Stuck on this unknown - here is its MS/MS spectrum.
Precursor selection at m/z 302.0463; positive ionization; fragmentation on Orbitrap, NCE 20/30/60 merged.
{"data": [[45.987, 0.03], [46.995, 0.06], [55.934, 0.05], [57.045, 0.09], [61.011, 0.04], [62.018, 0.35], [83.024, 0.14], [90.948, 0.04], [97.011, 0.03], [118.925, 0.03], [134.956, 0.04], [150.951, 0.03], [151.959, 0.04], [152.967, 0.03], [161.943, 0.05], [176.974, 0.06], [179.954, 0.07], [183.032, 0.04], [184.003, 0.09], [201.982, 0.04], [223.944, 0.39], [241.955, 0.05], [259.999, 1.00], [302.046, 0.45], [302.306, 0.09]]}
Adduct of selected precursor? [M+H]+. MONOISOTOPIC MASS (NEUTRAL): 301.0385. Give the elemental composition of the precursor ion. C12H14Cl2N3O2+. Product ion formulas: 83.024 C3H3N2O+. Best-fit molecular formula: C12H13Cl2N3O2. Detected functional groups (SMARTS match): benzene ring; aryl chloride. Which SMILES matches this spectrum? Cc1n[nH]c(=O)n1-c1cc(OC(C)C)c(Cl)cc1Cl.
